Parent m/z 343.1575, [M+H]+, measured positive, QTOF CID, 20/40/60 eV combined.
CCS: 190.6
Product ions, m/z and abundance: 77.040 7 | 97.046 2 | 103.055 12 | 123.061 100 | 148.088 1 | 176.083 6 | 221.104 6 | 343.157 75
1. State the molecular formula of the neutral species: C18H19FN4O2
2. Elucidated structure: Cc1ccc(CNC(=O)c2cc(N3CCNC(=O)C3)ccn2)cc1F
3. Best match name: N-[(3-fluoro-4-methylphenyl)methyl]-4-(3-oxopiperazin-1-yl)pyridine-2-carboxamide
